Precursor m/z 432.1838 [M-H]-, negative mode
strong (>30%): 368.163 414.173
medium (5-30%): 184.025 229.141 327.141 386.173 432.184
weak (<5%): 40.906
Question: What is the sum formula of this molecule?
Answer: C15H27N7O8
Question: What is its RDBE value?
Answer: 6
Question: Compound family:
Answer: Carboxylic acids and derivatives / Amino acids, peptides, and analogues
Question: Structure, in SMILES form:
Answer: NC(N)=NCCCC(N)C(=O)NCC(=O)NC(CC(=O)O)C(=O)NC(CO)C(=O)O
Question: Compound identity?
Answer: Arg-gly-asp-ser
Question: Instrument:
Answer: Orbitrap ID-X
Question: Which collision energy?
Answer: NCE 20
